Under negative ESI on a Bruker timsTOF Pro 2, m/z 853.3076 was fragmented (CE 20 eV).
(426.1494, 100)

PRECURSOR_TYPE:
[2M-H]-
Deduce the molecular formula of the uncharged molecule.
C22H25N3O4S
Fragmentation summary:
426.1494 C22H24N3O4S-
